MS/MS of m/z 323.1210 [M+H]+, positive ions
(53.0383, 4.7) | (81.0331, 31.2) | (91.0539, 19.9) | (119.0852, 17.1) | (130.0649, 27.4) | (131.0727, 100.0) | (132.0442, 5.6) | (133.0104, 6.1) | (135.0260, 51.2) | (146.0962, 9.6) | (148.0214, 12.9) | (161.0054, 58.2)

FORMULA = C19H18N2OS
SMILES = Cc1cc(C)c(C=NNC(=O)c2csc3ccccc23)c(C)c1
INSTRUMENT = Orbitrap ID-X
COLLISION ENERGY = NCE 60%
